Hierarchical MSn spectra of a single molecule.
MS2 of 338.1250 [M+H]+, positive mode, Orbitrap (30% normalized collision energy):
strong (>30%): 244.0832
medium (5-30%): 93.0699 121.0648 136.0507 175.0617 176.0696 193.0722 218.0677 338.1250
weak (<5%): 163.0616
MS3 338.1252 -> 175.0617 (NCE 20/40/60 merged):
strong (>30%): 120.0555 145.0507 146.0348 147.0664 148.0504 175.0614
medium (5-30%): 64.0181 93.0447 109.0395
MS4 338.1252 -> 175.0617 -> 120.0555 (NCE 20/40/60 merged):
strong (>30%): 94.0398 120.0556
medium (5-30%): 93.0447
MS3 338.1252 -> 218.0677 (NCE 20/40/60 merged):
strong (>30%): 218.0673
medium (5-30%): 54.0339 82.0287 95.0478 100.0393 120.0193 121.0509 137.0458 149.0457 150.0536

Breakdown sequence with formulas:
C17H16N5O3+ -(C9H9NO2)-> C8H7N4O+ -(C2HNO)-> C6H6N3+
C17H16N5O3+ -(C8H8O)-> C9H8N5O2+
Question: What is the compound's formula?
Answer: C17H15N5O3
Question: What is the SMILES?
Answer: n1occc1Cn1cnc2c(cnn2CCOc2ccccc2)c1=O
